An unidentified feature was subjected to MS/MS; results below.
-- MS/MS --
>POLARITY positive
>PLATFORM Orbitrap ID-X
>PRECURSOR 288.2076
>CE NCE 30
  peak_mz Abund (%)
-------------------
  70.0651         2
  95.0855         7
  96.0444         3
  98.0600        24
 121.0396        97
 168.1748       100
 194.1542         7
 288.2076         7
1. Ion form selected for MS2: [M+H]+
2. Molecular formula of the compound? C17H25N3O
3. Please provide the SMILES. O=C(Nc1ccncc1)N1CCCC1CC1CCCCC1
